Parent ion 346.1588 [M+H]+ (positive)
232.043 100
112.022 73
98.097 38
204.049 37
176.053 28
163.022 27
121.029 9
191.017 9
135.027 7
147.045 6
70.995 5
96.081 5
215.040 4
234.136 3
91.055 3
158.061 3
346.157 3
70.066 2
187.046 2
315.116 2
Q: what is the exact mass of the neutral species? 345.1511
Neutral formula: C18H23N3O2S
Which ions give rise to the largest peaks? 232.043 C12H10NO2S+; 204.049 C11H10NOS+; 176.053 C10H10NS+; 147.045 C9H7O2+; 121.029 C7H5O2+; 112.022 C5H6NS+; 98.097 C6H12N+; 96.081 C6H10N+
Deduced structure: Cc1nc(COc2cccc(C(=O)NC3CCN(C)CC3)c2)cs1
Instrument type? Bruker timsTOF Pro 2
Collision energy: 40 eV
Collision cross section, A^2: 188.4
